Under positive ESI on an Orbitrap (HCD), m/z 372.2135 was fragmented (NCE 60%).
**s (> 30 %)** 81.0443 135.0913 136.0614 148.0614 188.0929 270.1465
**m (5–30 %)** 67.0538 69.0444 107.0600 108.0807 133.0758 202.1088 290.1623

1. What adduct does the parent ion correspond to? [M+H]+
2. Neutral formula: C18H25N7O2
3. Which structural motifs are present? alcohol; aniline nitrogen; piperidine; imidazole; pyrazole; pyrimidine
4. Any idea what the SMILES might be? CC(CO)(CO)Cn1cnc2c(N3CCCC(c4ccn[nH]4)C3)ncnc21
